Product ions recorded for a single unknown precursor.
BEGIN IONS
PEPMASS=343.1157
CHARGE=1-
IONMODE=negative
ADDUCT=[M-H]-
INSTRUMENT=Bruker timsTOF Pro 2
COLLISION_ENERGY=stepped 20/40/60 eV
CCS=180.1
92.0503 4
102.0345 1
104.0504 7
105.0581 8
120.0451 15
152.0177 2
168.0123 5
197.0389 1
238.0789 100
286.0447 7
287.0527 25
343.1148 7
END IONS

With [M-H]- as the ion type, we get M = 343.1157 + 1.0073 = 344.1230.
Mass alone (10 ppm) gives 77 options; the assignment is C15H24N2O3S2, error +0.4 ppm, RDBE 5.
Assign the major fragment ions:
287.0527 C11H15N2O3S2-, loss of butene (C4H8)
286.0447 C11H14N2O3S2-, loss of C4H9
238.0789 C11H14N2O2S-, loss of C4H9OS
168.0123 C7H6NO2S-, loss of C8H17NOS
105.0581 C7H7N-, loss of C8H16NO3S2
104.0504 C7H6N-, loss of C8H17NO3S2
92.0503 C6H6N-, loss of C9H17NO3S2
This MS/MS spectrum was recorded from CC(C)(C)S(=O)Cc1cccc(NS(=O)(=O)N2CCCC2)c1, which has the formula C15H24N2O3S2.
